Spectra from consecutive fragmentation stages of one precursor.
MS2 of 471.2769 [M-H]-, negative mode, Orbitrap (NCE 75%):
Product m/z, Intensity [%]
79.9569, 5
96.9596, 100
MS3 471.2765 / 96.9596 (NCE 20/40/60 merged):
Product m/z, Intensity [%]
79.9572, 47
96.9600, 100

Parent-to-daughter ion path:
C25H43O6S-, minus C25H42O2 gives HO4S-
Formula	C25H44O6S
Smiles	CCC1C(O)C2C3CCC(C(C)CCOS(=O)(=O)O)C3(C)CCC2C2(C)CCC(O)CC12
